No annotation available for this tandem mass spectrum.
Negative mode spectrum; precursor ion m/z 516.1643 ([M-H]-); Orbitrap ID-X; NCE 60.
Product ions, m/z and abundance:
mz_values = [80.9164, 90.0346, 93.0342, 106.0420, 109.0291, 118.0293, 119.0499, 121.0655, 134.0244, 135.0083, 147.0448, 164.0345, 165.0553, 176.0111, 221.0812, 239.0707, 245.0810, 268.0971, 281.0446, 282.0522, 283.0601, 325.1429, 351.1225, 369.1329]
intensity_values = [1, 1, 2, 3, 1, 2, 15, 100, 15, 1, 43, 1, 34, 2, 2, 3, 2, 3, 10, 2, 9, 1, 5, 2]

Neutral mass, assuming [M-H]-: 516.1643 + 1.0073 = 517.1716 Da.
A 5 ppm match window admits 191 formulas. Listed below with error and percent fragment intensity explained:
C16H31ClF2N9O2PS 0.0 ppm, 97%
C18H29ClN9O5P -0.4 ppm, 92%
C20H26F3N7O4S -0.6 ppm, 99%
C27H26F3NO6 +0.7 ppm, 100%
C29H27NO8 -4.0 ppm, 100%
Result: C29H27NO8 (-4.0 ppm, RDBE 17). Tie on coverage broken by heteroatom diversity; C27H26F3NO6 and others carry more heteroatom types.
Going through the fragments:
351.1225 C21H19O5-, loss of C8H7NO3
283.0601 C16H11O5-, loss of C13H15NO3
281.0446 C16H9O5-, loss of C13H17NO3
165.0553 C9H9O3-, loss of C20H17NO5
147.0448 C9H7O2-, loss of C20H19NO6
134.0244 C7H4NO2-, loss of C22H22O6
121.0655 C8H9O-, loss of C21H17NO7
119.0499 C8H7O-, loss of C21H19NO7
What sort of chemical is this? Benzenoids > Benzene and substituted derivatives > Benzophenones
The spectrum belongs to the C29H27NO8 compound O=C(O)CCc1cc(C(=O)c2ccc(OC3CCCC3)cc2O)ccc1OCc1ccc2c(=O)[nH]oc2c1.
